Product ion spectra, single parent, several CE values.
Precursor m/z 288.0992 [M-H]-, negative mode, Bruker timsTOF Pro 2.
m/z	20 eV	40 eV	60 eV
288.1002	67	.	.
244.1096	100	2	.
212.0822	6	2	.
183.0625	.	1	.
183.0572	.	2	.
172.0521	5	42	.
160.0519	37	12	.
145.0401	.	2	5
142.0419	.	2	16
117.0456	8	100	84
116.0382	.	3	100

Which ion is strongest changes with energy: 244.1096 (C13H14N3O2-) at the low end, 116.0382 (C7H4N2-) at the high end.
State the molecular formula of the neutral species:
C14H15N3O4
Best-matching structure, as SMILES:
COC1(C(=O)O)CCN(C(=O)c2ccc3[nH]ncc3c2)C1
